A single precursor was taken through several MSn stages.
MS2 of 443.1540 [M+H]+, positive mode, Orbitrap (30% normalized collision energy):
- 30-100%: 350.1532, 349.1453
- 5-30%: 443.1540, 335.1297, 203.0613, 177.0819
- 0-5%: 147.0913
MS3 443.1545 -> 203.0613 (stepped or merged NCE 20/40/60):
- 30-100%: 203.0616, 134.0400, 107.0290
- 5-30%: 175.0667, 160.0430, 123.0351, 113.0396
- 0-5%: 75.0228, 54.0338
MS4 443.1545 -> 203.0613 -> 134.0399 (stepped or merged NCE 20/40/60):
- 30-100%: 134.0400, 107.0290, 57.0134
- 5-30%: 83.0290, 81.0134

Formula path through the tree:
C22H24FN4O3S+ -(C11H16N2O2S)-> C11H8FN2O+
- Elemental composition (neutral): C22H23FN4O3S
- Elucidated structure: CCS(=O)(=O)N1CCCc2cc(NC(=O)c3cc(-c4ccc(F)cc4)nn3C)ccc21
